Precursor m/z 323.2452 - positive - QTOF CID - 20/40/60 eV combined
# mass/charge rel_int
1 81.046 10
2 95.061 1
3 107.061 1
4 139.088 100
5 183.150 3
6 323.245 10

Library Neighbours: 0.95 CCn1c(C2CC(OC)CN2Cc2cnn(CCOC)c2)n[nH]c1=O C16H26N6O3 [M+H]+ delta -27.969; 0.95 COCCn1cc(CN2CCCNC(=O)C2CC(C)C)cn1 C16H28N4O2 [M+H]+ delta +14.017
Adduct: [M+H]+
Candidate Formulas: C16H35ClN2O2 (-2.4 ppm), C17H30N4O2 (+3.3 ppm), C16H34O6 (+7.4 ppm), C22H30N2 (-9.2 ppm); 11 CHNOPSFCl formulas within 10 ppm
Formula: C17H30N4O2
Name: (2R)-1-{[1-(2-methoxyethyl)-1H-pyrazol-4-yl]methyl}-2-methyl-4-(oxan-4-yl)piperazine
Smiles: COCCn1cc(CN2CCN(C3CCOCC3)CC2C)cn1
